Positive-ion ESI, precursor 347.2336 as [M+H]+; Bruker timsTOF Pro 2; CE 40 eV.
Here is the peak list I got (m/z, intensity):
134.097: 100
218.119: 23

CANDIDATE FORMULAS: C17H31FN2O4 (-1.3 ppm), C20H30N2O3 (+2.0 ppm), C14H31N6O2P (+4.9 ppm), C17H31F5O (-9.2 ppm); 20 CHNOPSFCl formulas within 10 ppm
FORMULA: C20H30N2O3
FRAGMENTS: 218.119 C13H16NO2+, 134.097 C9H12N+
GROUPS: ester; amide; tertiary amine; benzene ring; piperidine
SMILES: CN(C)C(C(=O)N1CCC(C(=O)OC(C)(C)C)CC1)c1ccccc1
